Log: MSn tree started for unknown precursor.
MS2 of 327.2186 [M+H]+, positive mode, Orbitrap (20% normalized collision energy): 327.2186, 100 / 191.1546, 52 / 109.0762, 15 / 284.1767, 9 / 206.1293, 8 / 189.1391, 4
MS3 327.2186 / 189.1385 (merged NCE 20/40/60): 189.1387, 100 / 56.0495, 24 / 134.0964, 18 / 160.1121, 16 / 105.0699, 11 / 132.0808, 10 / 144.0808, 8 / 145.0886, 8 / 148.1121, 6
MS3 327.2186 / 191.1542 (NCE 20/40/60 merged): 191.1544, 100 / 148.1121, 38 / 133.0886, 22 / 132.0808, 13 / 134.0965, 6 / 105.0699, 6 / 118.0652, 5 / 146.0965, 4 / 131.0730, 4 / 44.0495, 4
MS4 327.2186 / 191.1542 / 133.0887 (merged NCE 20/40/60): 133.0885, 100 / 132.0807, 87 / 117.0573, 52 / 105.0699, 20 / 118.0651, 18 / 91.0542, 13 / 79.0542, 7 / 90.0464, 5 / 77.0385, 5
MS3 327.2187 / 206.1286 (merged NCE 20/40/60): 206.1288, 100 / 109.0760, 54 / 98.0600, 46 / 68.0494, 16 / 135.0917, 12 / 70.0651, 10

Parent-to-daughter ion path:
C19H27N4O+, minus C7H10N2O gives C12H17N2+
C19H27N4O+, minus C7H8N2O gives C12H19N2+, minus C3H8N gives C9H11N+
C19H27N4O+, minus C8H11N gives C11H16N3O+
Which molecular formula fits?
C19H26N4O
Top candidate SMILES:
Cc1cccc(N2CCN(C(=O)Cc3c(C)n[nH]c3C)CC2)c1C
